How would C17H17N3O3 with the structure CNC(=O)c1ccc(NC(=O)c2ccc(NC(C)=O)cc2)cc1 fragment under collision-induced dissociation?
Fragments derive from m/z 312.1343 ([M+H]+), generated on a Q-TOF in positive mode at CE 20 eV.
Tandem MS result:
[
281.0930, 100
120.0456, 19
162.0551, 11
270.1235, 6
121.0301, 3
]
